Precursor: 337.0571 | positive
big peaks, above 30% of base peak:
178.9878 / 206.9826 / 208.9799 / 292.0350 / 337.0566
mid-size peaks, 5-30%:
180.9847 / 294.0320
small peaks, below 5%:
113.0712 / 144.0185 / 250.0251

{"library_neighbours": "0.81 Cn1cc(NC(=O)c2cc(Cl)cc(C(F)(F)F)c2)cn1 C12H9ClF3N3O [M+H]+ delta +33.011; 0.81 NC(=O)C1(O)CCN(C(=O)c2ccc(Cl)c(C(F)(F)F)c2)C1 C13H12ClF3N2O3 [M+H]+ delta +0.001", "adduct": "[M+H]+", "neutral_mass": "336.0489", "candidate_formulas": "C15H14FN2O2PS (+0.2 ppm), C9H13F5N4S2 (-1.1 ppm), C9H14F2O11 (-1.8 ppm), C13H12ClF3N2O3 (+2.9 ppm), C18H12ClF3O (-9.1 ppm); 114 CHNOPSFCl formulas within 10 ppm", "formula": "C13H12ClF3N2O3", "rdbe": "7", "smiles": "c1c(Cl)cc(C(F)(F)F)cc1C(=O)N1CCOC(C(N)=O)C1", "instrument": "Bruker timsTOF Pro 2", "collision_energy": "20/40/60 eV combined", "ccs": "171.4"}
